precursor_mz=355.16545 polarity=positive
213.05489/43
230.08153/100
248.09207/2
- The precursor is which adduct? [M+H]+
- Formula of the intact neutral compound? C20H22N2O4
- Fragment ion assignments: 230.08153 C13H12NO3+; 213.05489 C13H9O3+
- Any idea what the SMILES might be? NC(=O)c1cccc(-c2cc(OC(=O)NC3CCCCC3)ccc2O)c1
- MS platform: Orbitrap ID-X
- Collision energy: 20% (normalized)
